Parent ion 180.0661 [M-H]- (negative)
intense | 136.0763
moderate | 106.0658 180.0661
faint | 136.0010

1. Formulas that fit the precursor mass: C7H13F2NS (-1.7 ppm), C4H12ClN5O (+1.9 ppm), C9H11NO3 (-2.9 ppm)
2. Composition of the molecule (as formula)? C9H11NO3
3. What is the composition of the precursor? C9H10NO3-
4. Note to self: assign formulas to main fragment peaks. 136.0763 C8H10NO-, 106.0658 C7H8N-
5. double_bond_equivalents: 5
6. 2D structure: N#CC1(C(=O)O)CC12CCOCC2
7. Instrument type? Orbitrap ID-X
8. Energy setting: NCE 15
